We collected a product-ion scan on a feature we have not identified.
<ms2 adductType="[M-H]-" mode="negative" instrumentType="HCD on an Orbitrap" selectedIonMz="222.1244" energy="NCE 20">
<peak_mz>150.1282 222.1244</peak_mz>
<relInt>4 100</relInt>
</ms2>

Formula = C11H17N3O2
Groups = carboxylic acid
Smiles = CC(C)Cn1nnc2c1CC(C(=O)O)CC2
Name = 1-(2-methylpropyl)-4,5,6,7-tetrahydro-1H-1,2,3-benzotriazole-6-carboxylic acid
